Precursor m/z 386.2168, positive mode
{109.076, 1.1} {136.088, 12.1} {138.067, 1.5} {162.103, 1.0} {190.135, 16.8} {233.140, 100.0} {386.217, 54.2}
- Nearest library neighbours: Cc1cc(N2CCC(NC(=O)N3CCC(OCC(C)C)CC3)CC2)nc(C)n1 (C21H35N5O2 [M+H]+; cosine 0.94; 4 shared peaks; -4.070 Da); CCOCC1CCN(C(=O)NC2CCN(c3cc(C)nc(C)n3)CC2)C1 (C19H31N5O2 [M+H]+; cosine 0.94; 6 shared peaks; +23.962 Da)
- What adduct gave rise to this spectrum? [M+H]+
- Monoisotopic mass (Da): 385.2089
- Formula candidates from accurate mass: C18H26F3N5O (+1.5 ppm), C17H37Cl2N3S (+2.6 ppm), C17H28FN5O4 (-7.8 ppm); 49 CHNOPSFCl formulas within 10 ppm
- Neutral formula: C18H26F3N5O
- What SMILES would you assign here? Cc1cc(N2CCC(NC(=O)N3CCC(C(F)(F)F)CC3)CC2)nc(C)n1
- Instrument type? Bruker timsTOF Pro 2
- Energy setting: 20/40/60 eV combined
- CCS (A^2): 199.4
